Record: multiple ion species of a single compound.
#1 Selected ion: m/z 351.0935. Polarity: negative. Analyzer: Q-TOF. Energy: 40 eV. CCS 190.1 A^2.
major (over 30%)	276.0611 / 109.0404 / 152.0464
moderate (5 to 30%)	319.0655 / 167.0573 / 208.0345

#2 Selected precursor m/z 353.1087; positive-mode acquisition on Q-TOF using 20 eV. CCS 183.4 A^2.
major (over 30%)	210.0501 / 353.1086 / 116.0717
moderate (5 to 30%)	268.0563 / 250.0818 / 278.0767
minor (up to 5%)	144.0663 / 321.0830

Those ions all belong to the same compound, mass 352.1008 from 351.0935 as [M-H]-, 352.1014 from 353.1087 as [M+H]+.
FORMULA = C15H17FN4O3S
FRAGMENTS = from the [M-H]- precursor, 319.0655 C14H12FN4O2S-, 276.0611 C13H11FN3OS-, 208.0345 C9H7FN3S-, 109.0404 C5H5N2O-
NAME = methyl N-[1-({5-[(3-fluorophenyl)methyl]-1,3,4-thiadiazol-2-yl}carbamoyl)-1-methylethyl]carbamate
SMILES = COC(=O)NC(C)(C)C(=O)Nc1nnc(Cc2cccc(F)c2)s1
